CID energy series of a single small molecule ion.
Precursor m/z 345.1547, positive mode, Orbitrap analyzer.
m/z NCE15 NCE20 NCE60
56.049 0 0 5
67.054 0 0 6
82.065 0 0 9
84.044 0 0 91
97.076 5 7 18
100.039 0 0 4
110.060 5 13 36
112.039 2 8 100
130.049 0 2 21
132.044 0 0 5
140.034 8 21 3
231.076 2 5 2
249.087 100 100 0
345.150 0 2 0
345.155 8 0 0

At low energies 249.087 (C12H13N2O4+) dominates the spectrum; 112.039 (C5H6NO2+) does so at high energies.
Ion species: [M+H]+
Proposed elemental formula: C17H20N4O4
Can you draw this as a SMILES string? Cc1cc(C)n(C(CNC(=O)CN2C(=O)CCC2=O)c2ccco2)n1
